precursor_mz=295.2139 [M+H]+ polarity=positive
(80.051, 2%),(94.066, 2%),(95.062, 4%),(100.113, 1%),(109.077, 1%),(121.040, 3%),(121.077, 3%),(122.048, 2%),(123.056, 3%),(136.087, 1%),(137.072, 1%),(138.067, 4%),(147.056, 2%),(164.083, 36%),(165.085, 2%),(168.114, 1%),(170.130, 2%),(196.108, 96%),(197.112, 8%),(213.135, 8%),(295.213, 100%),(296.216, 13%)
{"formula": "C15H26N4O2", "fragments": "213.135 C9H17N4O2+; 196.108 C9H14N3O2+; 164.083 C8H10N3O+; 138.067 C6H8N3O+; 95.062 C5H7N2+", "smiles": "COCCn1nc(C)c(NC(=O)NC2CCCCC2)c1C", "name": "1-cyclohexyl-3-[1-(2-methoxyethyl)-3,5-dimethyl-1H-pyrazol-4-yl]urea", "instrument": "Bruker timsTOF Pro 2", "collision_energy": "20/40/60 eV combined"}
